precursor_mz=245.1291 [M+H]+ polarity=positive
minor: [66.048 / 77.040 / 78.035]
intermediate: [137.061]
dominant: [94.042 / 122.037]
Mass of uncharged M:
244.1212
Chemical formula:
C14H16N2O2
SMILES:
COc1ccc(CN(C)c2ccccn2)cc1O
Instrument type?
Bruker timsTOF Pro 2
Which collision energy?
60 eV
Collision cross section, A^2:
153.8
